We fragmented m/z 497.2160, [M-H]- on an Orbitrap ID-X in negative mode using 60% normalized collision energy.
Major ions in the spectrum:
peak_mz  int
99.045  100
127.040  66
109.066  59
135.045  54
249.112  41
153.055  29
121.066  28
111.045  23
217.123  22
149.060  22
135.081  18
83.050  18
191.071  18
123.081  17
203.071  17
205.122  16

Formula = C28H34O8
Smiles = CC=CC=CC(O)=C1C(=O)C2(C)C(=O)C(C)(O)C1C(C1(C)OC(=O)C(C)=C1O)C2C(=O)CCC=CC
Name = Dihydrotrichotetronine
